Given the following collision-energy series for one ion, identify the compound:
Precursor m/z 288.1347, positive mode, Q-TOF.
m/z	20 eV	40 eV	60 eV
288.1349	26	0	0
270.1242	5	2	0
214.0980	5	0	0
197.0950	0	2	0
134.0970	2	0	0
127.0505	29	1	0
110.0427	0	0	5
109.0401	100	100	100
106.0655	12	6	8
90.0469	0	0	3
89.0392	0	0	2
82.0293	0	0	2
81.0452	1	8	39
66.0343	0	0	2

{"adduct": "[M+H]+", "fragments": "109.0401 C5H5N2O+; 106.0655 C7H8N+; 81.0452 C4H5N2+", "formula": "C15H17N3O3", "smiles": "Cc1nc(C(=O)Nc2ccc(CC(C)C(=O)O)cc2)c[nH]1"}
